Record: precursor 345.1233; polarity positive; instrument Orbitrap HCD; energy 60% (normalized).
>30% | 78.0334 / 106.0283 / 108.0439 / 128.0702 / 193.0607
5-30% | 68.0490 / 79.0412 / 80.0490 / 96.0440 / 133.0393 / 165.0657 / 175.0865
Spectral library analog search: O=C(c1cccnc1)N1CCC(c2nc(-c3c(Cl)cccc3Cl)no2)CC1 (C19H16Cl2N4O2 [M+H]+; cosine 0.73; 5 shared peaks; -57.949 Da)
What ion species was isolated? [M+H]+
If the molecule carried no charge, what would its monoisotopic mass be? 344.1172
Chemical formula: C18H17FN2O4
Which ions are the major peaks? 193.0607 C9H9N2O3+; 128.0702 C6H10NO2+; 108.0439 C6H6NO+; 106.0283 C6H4NO+; 78.0334 C5H4N+
Functional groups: ester; amide; methoxy; benzene ring; pyridine; pyrrolidine; aryl fluoride
Write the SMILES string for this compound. COC(=O)C1CC(Oc2ccccc2F)CN1C(=O)c1cccnc1
